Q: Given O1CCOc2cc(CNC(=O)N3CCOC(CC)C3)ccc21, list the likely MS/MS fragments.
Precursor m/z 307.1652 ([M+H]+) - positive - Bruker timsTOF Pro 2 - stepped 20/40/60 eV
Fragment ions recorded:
dominant (30-100%): 149.060 142.087
intermediate (5-30%): 171.113 123.044 121.065 116.107 77.039 70.029
CCS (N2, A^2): 176.1
